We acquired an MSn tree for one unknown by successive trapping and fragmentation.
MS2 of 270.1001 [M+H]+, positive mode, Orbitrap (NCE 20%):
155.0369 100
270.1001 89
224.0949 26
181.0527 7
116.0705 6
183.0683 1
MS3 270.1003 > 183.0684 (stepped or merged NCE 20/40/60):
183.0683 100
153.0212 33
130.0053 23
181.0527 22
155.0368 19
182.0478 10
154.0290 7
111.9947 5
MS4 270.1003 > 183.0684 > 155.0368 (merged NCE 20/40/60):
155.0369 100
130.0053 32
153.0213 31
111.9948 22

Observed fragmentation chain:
C12H17ClN3O2+ -(C3H5NO2)-> C9H12ClN2+ -(C2H4)-> C7H8ClN2+
Proposed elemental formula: C12H16ClN3O2
Molecular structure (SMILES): CC(C(=O)O)N1CCN(c2ccc(Cl)cn2)CC1
